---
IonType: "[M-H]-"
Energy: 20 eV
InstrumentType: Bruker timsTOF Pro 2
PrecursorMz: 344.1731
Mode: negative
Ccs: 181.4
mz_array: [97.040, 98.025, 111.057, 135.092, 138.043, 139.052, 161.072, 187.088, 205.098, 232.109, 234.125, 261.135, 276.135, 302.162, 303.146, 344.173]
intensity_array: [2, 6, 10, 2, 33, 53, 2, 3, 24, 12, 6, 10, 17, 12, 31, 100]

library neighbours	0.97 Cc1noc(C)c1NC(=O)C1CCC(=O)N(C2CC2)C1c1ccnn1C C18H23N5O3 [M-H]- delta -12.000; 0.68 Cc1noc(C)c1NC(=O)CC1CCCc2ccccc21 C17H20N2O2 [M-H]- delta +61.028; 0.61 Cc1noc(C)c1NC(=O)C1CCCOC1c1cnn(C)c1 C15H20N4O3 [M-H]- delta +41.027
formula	C17H23N5O3
precursor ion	C17H22N5O3-
fragments	303.146 C15H19N4O3-; 302.162 C15H20N5O2-; 261.135 C13H17N4O2-; 234.125 C12H16N3O2-; 232.109 C12H14N3O2-; 205.098 C11H13N2O2-; 139.052 C6H7N2O2-; 111.057 C5H7N2O-
groups	amide, lactam, pyrazole
smiles	CCN1C(=O)CCC(C(=O)Nc2c(C)noc2C)C1c1ccnn1C
